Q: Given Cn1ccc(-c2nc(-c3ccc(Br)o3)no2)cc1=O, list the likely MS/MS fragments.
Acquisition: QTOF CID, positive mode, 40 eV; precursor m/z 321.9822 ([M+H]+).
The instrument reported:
mz,intensity,formula
78.0339,2,C5H4N+
80.0496,10,C5H6N+
108.0446,8,C6H6NO+
109.0524,100,C6H7NO+
136.0406,5,
163.0505,9,
Ion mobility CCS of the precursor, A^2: 167.5
